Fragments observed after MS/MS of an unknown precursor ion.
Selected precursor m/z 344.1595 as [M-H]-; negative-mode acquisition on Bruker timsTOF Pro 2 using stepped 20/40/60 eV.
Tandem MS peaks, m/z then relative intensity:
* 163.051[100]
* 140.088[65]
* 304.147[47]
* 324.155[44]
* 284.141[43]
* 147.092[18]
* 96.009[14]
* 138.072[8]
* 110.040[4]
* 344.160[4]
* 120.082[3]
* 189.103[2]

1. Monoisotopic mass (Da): 345.1664
2. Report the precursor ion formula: C16H21F3N3O2-
3. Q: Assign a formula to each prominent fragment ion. 324.155 C16H20F2N3O2-; 304.147 C16H19FN3O2-; 284.141 C16H18N3O2-; 163.051 C8H7N2O2-; 140.088 C8H11FN-; 138.072 C8H9FN-
4. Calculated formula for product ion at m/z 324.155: C16H20F2N3O2-
5. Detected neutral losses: FH (hydrogen fluoride) to 324.155
6. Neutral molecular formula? C16H22F3N3O2
7. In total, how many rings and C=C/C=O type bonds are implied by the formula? 6
8. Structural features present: amide; trifluoromethyl
9. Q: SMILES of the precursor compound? O=C(CCc1nc(C2CC2)no1)NC1CCCCC1CC(F)(F)F
